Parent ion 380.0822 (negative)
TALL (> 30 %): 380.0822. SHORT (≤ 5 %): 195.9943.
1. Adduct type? [M-H]-
2. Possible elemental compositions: C18H15N5O3S (-0.2 ppm), C12H14F3N5O6 (-0.4 ppm), C10H17ClFN9O2S (-1.0 ppm), C13H18F2N3O6P (-1.7 ppm), C9H24ClN5O5S2 (-3.3 ppm); 71 CHNOPSFCl formulas within 5 ppm
3. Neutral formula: C18H15N5O3S
4. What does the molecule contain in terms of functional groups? sulfonamide, benzene ring, imidazole, pyrazole
5. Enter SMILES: O=c1[nH]c2ccc(S(=O)(=O)N3Cc4cnn(-c5ccccc5)c4C3)cc2[nH]1
6. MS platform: Orbitrap ID-X
7. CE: NCE 20
